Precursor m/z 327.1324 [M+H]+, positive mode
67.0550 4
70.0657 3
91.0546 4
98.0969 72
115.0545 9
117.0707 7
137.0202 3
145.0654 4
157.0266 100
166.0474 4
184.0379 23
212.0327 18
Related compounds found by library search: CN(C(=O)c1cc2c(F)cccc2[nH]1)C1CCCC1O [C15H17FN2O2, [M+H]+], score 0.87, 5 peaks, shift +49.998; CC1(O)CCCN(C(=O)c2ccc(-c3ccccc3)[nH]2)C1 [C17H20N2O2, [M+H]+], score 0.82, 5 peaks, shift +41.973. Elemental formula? C16H17F3N2O2. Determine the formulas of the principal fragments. 212.0327 C10H5F3NO+; 184.0379 C9H5F3N+; 98.0969 C6H12N+; 70.0657 C4H8N+; 67.0550 C5H7+. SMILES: CN(C(=O)c1cc2ccc(C(F)(F)F)cc2[nH]1)C1CCCC1O. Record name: N-[(1R,2R)-2-hydroxycyclopentyl]-N-methyl-6-(trifluoromethyl)-1H-indole-2-carboxamide. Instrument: Bruker timsTOF Pro 2. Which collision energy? 60 eV. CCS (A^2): 175.2.
